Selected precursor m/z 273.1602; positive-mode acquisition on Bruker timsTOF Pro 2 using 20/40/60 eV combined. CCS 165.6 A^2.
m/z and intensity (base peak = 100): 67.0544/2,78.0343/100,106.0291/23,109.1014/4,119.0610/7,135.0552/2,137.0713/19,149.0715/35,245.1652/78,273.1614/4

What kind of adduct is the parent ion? [M+H-NH3]+. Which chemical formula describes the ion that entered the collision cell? C16H21N2O2+. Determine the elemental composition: C16H23N3O2. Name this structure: 2-[N-(2-cyclohexylethyl)-1-(pyridin-2-yl)formamido]acetamide. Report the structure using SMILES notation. NC(=O)CN(CCC1CCCCC1)C(=O)c1ccccn1.
